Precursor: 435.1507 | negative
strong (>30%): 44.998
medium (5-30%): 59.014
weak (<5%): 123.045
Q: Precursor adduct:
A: [M+HCOO]-
Q: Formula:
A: C17H26O10
Q: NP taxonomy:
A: Terpenoids; Monoterpenoids; Iridoids monoterpenoids
Q: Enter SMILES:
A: CC(=O)OC1(C)CCC2(O)C=COC(OC3OC(CO)C(O)C(O)C3O)C21
Q: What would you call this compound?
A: reptoside
Q: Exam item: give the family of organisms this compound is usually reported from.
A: Lamiaceae
Q: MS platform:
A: Orbitrap ID-X
Q: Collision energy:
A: NCE 60
